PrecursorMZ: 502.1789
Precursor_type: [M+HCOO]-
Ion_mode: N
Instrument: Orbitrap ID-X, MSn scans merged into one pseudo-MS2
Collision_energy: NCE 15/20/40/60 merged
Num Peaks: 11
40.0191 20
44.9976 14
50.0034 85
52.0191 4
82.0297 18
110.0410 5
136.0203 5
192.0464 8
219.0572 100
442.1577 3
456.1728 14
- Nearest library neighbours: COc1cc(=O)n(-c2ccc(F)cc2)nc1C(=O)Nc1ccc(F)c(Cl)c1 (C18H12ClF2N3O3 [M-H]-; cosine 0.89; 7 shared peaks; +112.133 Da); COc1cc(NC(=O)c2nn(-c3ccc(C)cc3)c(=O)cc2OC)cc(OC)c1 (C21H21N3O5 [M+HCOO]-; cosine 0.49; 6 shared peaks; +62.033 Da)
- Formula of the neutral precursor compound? C27H24FN3O3
- What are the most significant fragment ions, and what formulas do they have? 219.0572 C11H8FN2O2-; 50.0034 C3N-; 40.0191 C2H2N-
- Report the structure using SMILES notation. COc1cc(=O)n(-c2ccc(F)cc2)nc1C(=O)NCCC(c1ccccc1)c1ccccc1
